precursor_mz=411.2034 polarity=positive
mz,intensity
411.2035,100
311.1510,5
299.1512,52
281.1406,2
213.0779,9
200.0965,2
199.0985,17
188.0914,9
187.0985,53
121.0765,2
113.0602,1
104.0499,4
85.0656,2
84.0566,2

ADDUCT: [M+H]+
CANDIDATE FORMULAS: C15H23F5N8 (-1.1 ppm), C22H26N4O4 (+1.8 ppm), C12H27FN10O3S (-2.7 ppm), C18H34O8S (-3.2 ppm); 104 CHNOPSFCl formulas within 10 ppm
FORMULA: C22H26N4O4
PRECURSOR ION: C22H27N4O4+
SMILES: c1ccc(-c2nc(NC(=O)C3CCCOC3)cc(NC(=O)C3CCCOC3)n2)cc1
INSTRUMENT: Bruker timsTOF Pro 2
COLLISION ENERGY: 20/40/60 eV combined
CCS: 206.6
